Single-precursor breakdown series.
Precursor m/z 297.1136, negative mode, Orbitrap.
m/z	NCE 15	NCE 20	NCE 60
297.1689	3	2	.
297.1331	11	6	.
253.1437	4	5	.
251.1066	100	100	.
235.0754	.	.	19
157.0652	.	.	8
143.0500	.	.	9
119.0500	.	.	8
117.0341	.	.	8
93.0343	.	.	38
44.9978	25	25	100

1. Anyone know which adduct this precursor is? [M+HCOO]-
2. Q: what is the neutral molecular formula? C17H16O2
3. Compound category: Lignans, neolignans and related compounds
4. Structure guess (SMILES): Oc1ccc(C=CC(C=C)c2ccc(O)cc2)cc1
5. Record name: (-)-nyasol
